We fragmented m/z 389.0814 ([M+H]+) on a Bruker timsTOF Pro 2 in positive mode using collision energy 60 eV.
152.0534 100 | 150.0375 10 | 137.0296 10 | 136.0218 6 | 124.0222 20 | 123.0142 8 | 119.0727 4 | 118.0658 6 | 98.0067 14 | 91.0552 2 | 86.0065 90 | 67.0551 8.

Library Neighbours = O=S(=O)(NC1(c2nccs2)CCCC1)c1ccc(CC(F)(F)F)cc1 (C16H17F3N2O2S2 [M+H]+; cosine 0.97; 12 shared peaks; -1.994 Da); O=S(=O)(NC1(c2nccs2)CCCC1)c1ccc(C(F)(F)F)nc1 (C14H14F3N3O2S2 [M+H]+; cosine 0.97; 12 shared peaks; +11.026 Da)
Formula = C16H18F2N2O3S2
Rdbe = 8
Smiles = O=S(=O)(NC1(c2nccs2)CCCC1)c1ccc(OCC(F)F)cc1
Name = 4-(2,2-difluoroethoxy)-N-[1-(1,3-thiazol-2-yl)cyclopentyl]benzene-1-sulfonamide
